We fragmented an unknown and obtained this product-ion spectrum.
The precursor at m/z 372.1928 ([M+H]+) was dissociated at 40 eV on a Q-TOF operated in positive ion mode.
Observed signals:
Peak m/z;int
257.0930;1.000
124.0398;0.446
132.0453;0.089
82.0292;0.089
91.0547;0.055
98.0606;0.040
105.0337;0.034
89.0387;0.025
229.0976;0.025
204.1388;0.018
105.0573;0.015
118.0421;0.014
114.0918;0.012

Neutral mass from [M+H]+: 372.1928 - 1.0073 = 371.1855 Da.
58 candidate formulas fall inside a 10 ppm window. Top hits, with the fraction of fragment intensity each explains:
C17H26FN3O5 -0.3 ppm, 99%
C13H25N9O2S +0.9 ppm, 100%
C18H30NO5P -1.7 ppm, 100%
C20H25N3O4 +2.7 ppm, 100%
C18H22FN7O -3.9 ppm, 100%
Rather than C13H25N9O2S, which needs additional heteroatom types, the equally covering C20H25N3O4 is selected (+2.7 ppm, RDBE 10).
Here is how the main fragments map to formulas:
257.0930 C14H13N2O3+, loss of C6H13NO
132.0453 C8H6NO+, loss of C12H20N2O3
124.0398 C6H6NO2+, loss of C14H20N2O2
91.0547 C7H7+, loss of C13H19N3O4; benzyl/tropylium
82.0292 C4H4NO+, loss of C16H22N2O3
Explained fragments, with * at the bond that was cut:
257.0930 *C(=O)c1ccc(CNC(=O)c2c(C)noc2C)cc1
124.0398 *C(=O)c1c(C)noc1C
91.0547 *Cc1ccc(*)cc1
Note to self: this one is Cc1noc(C)c1C(=O)NCc1ccc(C(=O)N2CC(C)OC(C)C2)cc1, C20H25N3O4.
